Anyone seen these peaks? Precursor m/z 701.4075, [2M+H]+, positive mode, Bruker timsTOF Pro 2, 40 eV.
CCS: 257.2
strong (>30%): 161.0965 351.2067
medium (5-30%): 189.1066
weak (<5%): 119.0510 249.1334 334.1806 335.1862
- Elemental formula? C22H26N2O2
- What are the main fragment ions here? 351.2067 C22H27N2O2+, 161.0965 C11H13O+, 119.0510 C8H7O+
- Identify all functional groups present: lactam; secondary amine; benzene ring
- Tentative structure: CC1(C)Cc2cccc(CNCc3cccc(N4CCCC4=O)c3)c2O1
